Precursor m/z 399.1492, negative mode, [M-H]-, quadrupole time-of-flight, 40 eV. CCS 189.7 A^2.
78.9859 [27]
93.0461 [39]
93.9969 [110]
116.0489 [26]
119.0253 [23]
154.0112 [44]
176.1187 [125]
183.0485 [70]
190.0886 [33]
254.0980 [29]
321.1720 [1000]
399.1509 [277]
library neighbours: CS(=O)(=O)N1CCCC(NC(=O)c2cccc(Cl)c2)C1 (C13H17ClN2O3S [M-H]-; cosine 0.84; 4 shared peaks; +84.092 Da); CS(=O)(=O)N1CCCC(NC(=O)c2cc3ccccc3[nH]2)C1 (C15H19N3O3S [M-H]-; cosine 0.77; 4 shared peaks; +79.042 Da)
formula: C20H24N4O3S
fragments: 321.1720 C19H21N4O-, 176.1187 C10H14N3-, 93.9969 CH4NO2S-, 93.0461 C5H5N2-
smiles: CS(=O)(=O)N1CCCC(Nc2ncccc2C(=O)N2CCc3ccccc32)C1
